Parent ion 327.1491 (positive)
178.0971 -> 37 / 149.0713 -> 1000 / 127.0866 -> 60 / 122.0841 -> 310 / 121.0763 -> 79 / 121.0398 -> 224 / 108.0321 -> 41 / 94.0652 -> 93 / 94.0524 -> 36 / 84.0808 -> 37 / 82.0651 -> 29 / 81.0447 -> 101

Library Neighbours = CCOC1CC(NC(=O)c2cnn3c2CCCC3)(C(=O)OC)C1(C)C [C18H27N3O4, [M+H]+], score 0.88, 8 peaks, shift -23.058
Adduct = [M+H]+
Neutral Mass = 326.1413
Formula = C14H22N4O3S
Fragments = 149.0713 C8H9N2O+, 122.0841 C7H10N2+, 121.0398 C6H5N2O+, 94.0652 C6H8N+, 81.0447 C4H5N2+
Smiles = CS(=O)(=O)N1CCCC1CNC(=O)c1cnn2c1CCCC2
Instrument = Bruker timsTOF Pro 2
Collision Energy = 60 eV
Ccs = 175.0
